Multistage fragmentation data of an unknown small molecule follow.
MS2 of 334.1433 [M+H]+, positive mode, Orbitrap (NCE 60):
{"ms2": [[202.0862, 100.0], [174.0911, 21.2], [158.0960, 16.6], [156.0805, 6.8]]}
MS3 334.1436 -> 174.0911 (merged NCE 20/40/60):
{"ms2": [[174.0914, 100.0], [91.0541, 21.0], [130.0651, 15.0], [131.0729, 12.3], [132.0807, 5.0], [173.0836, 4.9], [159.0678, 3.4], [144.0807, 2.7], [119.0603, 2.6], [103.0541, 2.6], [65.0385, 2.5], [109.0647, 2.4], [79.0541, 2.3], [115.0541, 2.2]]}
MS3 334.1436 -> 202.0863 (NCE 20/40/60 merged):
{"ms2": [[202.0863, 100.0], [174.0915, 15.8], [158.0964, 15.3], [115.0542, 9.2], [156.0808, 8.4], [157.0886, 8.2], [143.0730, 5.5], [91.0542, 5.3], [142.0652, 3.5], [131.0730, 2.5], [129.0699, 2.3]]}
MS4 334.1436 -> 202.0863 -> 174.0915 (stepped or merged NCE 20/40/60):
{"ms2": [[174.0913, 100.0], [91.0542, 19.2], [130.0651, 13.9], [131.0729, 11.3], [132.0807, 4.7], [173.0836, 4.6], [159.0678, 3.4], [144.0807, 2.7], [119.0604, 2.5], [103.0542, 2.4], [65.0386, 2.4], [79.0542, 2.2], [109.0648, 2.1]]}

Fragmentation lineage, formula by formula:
C21H20NO3+ -(C10H8O2)-> C11H12NO+
C21H20NO3+ -(C9H8O)-> C12H12NO2+ -(CO)-> C11H12NO+
Question: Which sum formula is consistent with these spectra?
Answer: C21H19NO3
Question: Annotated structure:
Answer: Cc1ccc2nc(C)cc(C(=O)OC(C)C(=O)c3ccccc3)c2c1
